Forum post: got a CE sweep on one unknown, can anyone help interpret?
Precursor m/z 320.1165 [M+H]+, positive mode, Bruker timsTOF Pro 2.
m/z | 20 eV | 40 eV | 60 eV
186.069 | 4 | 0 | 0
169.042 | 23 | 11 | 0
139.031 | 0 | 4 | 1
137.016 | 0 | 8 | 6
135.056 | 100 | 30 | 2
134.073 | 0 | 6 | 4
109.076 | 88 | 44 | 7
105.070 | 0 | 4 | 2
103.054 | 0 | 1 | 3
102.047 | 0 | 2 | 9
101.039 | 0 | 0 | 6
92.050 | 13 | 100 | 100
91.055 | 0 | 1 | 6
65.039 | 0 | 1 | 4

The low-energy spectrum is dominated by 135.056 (C7H7N2O+), the high-energy spectrum by 92.050 (C6H6N+).
fragments	169.042 C9H10ClO+; 135.056 C7H7N2O+; 109.076 C6H9N2+; 92.050 C6H6N+
formula	C16H18ClN3O2
smiles	COCC(NC(=O)NCc1ccccn1)c1ccc(Cl)cc1
name	1-[1-(4-chlorophenyl)-2-methoxyethyl]-3-[(pyridin-2-yl)methyl]urea
